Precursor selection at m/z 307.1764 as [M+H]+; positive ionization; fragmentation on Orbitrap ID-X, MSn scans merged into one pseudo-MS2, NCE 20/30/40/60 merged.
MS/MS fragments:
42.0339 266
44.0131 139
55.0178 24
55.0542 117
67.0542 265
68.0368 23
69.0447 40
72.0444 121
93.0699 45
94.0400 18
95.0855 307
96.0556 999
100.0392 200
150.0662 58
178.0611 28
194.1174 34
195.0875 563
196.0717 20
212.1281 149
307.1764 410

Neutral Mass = 306.1692
Precursor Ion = C15H23N4O3+
Fragments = 195.0875 C8H11N4O2+; 96.0556 C4H6N3+; 95.0855 C7H11+; 67.0542 C5H7+; 42.0339 C2H4N+
Formula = C15H22N4O3
Rdbe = 7
Groups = amide; lactam; alcohol; pyrazole
Smiles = O=C(NC1CCC(CO)CC1)C1CC(=O)N(c2cn[nH]c2)C1
